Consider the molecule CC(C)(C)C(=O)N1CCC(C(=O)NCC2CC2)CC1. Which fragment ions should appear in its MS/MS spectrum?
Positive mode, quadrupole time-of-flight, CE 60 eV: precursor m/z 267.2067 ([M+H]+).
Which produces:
84.0810|999
112.0757|684
94.0654|535
82.0658|386
77.0386|377
93.0590|140
84.0440|130
78.0328|101
68.0482|57
110.0844|54
80.0485|52
134.0946|45
65.0386|44
92.0496|23
113.0725|23
Collision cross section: 165.9
